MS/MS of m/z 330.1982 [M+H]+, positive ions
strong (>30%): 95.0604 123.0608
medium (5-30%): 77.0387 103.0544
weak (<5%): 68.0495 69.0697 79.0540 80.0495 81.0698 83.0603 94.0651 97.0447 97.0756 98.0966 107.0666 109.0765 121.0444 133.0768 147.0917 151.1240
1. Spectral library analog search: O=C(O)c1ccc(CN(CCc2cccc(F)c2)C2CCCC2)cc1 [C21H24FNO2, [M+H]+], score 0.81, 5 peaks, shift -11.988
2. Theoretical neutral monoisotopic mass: 329.1903
3. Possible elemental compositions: C19H24FN3O (+1.8 ppm), C9H22F3N9O (+3.0 ppm), C11H28FN5O3S (+3.8 ppm), C16H28FN3OS (-8.5 ppm); 24 CHNOPSFCl formulas within 10 ppm
4. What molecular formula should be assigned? C19H24FN3O
5. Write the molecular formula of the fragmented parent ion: C19H25FN3O+
6. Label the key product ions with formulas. 147.0917 C9H11N2+, 123.0608 C8H8F+, 103.0544 C8H7+, 98.0966 C6H12N+, 97.0447 C6H6F+, 95.0604 C5H7N2+, 83.0603 C4H7N2+, 77.0387 C6H5+
7. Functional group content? amide; benzene ring; pyrrolidine; pyrazole; aryl fluoride
8. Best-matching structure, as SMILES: Cc1ccc(F)c(CC(=O)N2CC(c3cnn(C)c3)C(C)(C)C2)c1
9. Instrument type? Bruker timsTOF Pro 2
10. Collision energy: 60 eV
11. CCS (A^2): 182.6
